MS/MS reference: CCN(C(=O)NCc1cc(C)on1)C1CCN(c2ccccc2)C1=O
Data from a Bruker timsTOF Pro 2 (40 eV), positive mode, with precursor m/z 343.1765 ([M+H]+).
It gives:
**intense, > 30 %** 106.0655 [C7H8N+], 139.0508 [C6H7N2O2+], 222.0879 [C10H12N3O3+]
**moderate, 5–30 %** 72.0812 [C4H10N+], 84.0812 [C5H10N+], 96.0449 [C5H6NO+], 160.0763 [C10H10NO+], 187.1234 [C12H15N2+], 203.1188 [C12H15N2O+], 220.1084 [C11H14N3O2+]
**faint, ≤ 5 %** 98.0603 [C5H8NO+], 132.0814 [C9H10N+]
Ion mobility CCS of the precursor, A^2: 177.8
